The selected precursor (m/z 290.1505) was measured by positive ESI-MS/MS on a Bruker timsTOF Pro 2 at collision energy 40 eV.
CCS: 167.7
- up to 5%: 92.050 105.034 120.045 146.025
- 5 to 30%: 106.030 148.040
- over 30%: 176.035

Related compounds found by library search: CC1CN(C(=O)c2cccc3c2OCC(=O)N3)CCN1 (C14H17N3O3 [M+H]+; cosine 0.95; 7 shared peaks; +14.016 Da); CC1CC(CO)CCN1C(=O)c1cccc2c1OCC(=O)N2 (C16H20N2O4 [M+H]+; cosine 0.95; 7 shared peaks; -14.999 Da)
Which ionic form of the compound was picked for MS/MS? [M+H]+
So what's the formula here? C15H19N3O3
What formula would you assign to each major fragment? 176.035 C9H6NO3+, 148.040 C8H6NO2+, 146.025 C8H4NO2+, 106.030 C6H4NO+, 105.034 C7H5O+
Annotated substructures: amide, lactam, primary amine, benzene ring, piperidine
What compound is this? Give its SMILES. CC1CN(C(=O)c2cccc3c2OCC(=O)N3)CCC1N
Name: 8-(4-amino-3-methylpiperidine-1-carbonyl)-3,4-dihydro-2H-1,4-benzoxazin-3-one
